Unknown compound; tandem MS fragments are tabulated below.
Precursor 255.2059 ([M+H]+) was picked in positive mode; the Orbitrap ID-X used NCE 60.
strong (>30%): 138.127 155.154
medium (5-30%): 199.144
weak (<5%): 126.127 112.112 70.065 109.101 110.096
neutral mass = 254.1994
fragments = 199.144 C10H19N2O2+, 155.154 C9H19N2+, 138.127 C9H16N+, 126.127 C8H16N+
formula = C14H26N2O2
smiles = C1CN(C(=O)OC(C)(C)C)CCC12CCNCC2
